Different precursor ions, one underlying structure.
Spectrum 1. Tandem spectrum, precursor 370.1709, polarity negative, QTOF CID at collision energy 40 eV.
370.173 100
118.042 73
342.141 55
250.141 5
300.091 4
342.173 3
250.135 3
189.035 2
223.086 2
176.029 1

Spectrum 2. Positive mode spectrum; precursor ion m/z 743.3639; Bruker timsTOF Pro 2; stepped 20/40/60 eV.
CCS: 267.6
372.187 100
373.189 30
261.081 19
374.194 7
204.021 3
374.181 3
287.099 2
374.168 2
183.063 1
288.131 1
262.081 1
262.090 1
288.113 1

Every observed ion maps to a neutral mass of 371.1782 from 370.1709 as [M-H]-; 371.1783 from 743.3639 as [2M+H]+.
1. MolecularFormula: C19H25N5OS
2. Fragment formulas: from the [2M+H]+ precursor, 372.187 C19H26N5OS+, 261.081 C12H13N4OS+
3. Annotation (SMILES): O=C(c1csc(Nc2ccccn2)n1)N1CCCN(CC2CCC2)CC1
